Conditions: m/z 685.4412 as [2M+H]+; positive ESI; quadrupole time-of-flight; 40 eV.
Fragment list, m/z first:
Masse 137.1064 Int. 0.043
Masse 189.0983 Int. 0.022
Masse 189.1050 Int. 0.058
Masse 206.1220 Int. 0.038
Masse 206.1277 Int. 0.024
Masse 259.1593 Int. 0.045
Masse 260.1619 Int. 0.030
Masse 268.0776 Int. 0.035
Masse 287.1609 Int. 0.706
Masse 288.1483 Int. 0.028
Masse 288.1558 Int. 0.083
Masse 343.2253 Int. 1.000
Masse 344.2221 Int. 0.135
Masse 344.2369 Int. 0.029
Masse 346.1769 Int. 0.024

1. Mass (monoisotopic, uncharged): 342.2168
2. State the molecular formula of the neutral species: C18H26N6O
3. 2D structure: CC(C)(C)n1cc(CNC2CCN(C(=O)c3ccncc3)CC2)nn1
4. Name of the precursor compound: N-[(1-tert-butyl-1H-1,2,3-triazol-4-yl)methyl]-1-(pyridine-4-carbonyl)piperidin-4-amine
